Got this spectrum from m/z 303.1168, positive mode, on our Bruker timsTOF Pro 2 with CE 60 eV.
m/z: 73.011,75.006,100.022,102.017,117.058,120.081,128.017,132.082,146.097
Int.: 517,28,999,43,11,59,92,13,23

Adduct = [M+H]+
Formula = C16H18N2O2S
Smiles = Cc1ccc2c(c1)CCCN2C(=O)Cn1c(C)csc1=O
